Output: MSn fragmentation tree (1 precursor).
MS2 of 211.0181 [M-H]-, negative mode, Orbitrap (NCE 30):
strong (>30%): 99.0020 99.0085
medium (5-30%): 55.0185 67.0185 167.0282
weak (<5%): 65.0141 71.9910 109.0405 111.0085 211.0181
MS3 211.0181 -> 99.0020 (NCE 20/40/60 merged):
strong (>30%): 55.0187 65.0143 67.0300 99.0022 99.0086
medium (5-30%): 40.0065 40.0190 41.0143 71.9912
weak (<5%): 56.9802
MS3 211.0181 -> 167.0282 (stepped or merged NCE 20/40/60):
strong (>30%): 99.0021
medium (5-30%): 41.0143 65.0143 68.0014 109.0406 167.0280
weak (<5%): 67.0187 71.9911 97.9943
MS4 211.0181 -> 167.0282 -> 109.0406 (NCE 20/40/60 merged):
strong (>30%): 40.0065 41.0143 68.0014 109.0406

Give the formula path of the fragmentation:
C8H7N2O3S- -(C5H4O3)-> C3H3N2S-
C8H7N2O3S- -(CO2)-> C7H7N2OS- -(C2H2S)-> C5H5N2O-
Q: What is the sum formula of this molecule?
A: C8H8N2O3S
Q: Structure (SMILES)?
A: O=C(O)C1CC(=O)N(c2nccs2)C1
